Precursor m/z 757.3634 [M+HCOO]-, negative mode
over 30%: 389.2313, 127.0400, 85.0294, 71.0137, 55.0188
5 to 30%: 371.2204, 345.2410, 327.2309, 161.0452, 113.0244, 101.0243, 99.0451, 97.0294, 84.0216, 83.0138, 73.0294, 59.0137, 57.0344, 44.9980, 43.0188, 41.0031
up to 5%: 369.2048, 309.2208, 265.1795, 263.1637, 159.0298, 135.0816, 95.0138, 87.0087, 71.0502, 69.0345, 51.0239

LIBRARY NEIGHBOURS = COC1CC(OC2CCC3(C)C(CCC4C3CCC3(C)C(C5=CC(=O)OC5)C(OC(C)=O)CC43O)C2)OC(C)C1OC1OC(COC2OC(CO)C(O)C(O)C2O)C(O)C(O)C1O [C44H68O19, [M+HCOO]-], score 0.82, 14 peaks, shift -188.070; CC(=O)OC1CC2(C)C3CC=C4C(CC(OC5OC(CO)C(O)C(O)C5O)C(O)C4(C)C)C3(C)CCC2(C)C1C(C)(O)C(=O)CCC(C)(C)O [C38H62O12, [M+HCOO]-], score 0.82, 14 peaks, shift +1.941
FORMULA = C36H56O14
DIAGNOSTIC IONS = 113.0244 = hexuronic-acid or hexose ring fragment; 59.0137 = acetate or sugar cross-ring ion
NP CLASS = Terpenoids / Steroids
SMILES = COC1C(O)C(OC2CC(O)C3(C)C(CCC4C3CCC3(C)C(C5=CC(=O)OC5)CCC43O)C2)OC(C)C1OC1OC(CO)C(O)C(O)C1O
NAME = Acobioside a
INSTRUMENT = Orbitrap ID-X, MSn scans merged into one pseudo-MS2
COLLISION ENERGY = NCE 20/30/40/60 merged
